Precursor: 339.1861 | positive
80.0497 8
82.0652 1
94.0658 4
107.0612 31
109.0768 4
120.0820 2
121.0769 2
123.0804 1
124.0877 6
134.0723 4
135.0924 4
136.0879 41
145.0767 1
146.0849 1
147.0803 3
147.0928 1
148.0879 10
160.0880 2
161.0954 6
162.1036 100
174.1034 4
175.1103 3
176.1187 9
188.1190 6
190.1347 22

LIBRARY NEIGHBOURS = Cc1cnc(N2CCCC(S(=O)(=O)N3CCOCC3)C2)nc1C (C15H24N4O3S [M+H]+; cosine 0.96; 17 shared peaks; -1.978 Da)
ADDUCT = [M+H]+
FORMULA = C16H26N4O2S
NAME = N-cyclopentyl-1-(4,5-dimethylpyrimidin-2-yl)piperidine-3-sulfonamide
SMILES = Cc1cnc(N2CCCC(S(=O)(=O)NC3CCCC3)C2)nc1C
INSTRUMENT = Bruker timsTOF Pro 2
COLLISION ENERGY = 60 eV
CCS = 179.1
